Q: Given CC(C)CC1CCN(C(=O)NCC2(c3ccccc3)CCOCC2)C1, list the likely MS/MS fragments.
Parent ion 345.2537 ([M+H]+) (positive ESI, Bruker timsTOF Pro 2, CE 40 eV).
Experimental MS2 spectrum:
m/z	Rel. Int.	assignment
154.1236	999	C9H16NO+
128.1440	449	C8H18N+
112.0765	270	C6H10NO+
98.0971	229	C6H12N+
112.1128	201	C7H14N+
109.1017	181	C8H13+
98.0607	147	C5H8NO+
126.1285	136	C8H16N+
171.1497	117	C9H19N2O+
137.0969	113	C9H13O+
84.0815	103	C5H10N+
129.0703	100	C10H9+
69.0706	71	C5H9+
91.0548	50	C7H7+
111.0812	49	C7H11O+
83.0859	41	C6H11+
125.0964	34	C8H13O+
157.1018	32	C12H13+
111.1176	32	C8H15+
131.0858	26	C10H11+
